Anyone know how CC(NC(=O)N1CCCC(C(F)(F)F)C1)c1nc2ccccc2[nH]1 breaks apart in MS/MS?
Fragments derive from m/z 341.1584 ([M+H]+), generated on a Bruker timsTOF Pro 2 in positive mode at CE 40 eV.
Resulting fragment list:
188.082;15 = C10H10N3O+
180.063;3 = C7H9F3NO+
145.077;100
92.050;2 = C6H6N+
Collision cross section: 176.0
